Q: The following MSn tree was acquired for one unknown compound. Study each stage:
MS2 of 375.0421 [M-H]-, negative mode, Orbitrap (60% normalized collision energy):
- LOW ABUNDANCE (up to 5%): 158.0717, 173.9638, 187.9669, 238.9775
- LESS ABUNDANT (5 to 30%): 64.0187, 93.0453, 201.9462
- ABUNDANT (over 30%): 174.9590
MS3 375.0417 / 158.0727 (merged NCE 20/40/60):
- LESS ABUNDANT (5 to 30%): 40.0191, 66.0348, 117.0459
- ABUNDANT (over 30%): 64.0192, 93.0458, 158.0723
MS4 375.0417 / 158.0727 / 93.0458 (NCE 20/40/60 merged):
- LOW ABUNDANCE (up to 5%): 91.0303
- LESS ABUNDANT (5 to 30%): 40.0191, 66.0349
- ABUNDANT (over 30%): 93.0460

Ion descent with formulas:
C17H13Cl2N4O2-, minus C8H5Cl2NO2 gives C9H8N3-, minus C4H3N gives C5H5N2-
Formula	C17H14Cl2N4O2
Smiles	COc1c(Cl)cc(NC(=O)c2cnn(-c3ccccn3)c2C)cc1Cl
